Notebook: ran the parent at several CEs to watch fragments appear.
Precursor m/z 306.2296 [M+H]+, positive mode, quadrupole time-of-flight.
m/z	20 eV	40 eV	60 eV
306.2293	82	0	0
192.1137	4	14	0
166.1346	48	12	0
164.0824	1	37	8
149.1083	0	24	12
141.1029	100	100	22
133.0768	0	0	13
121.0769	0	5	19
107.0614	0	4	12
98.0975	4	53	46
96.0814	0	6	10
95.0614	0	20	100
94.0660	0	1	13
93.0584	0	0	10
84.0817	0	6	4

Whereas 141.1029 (C7H13N2O+) is the most intense fragment under gentle conditions, 95.0614 (C5H7N2+) prevails under harsh ones.
Which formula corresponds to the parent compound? C16H27N5O. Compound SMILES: Cc1n[nH]cc1C1CCN(C(=O)NC2CCN(C)CC2)CC1.
